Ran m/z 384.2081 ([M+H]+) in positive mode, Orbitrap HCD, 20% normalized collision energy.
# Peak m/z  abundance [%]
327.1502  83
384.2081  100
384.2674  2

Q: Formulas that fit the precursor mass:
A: C14H27F6N3O2 (+0.2 ppm), C22H26FN3O2 (-0.2 ppm), C15H26FN9S (-2.0 ppm), C16H32Cl2FN5 (-2.8 ppm), C12H27F2N9OS (-5.0 ppm); 28 CHNOPSFCl formulas within 5 ppm
Q: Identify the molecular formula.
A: C22H26FN3O2
Q: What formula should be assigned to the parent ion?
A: C22H27FN3O2+
Q: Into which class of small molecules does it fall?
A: Pyridines and derivatives / Phenylpyridines
Q: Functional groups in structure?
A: amide, benzene ring, pyridine, aryl fluoride
Q: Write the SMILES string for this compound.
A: Cc1c(F)cc(C(=O)NC2CC2)cc1-c1ccc(C(=O)NCC(C)(C)C)cn1
Q: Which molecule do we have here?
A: Losmapimod
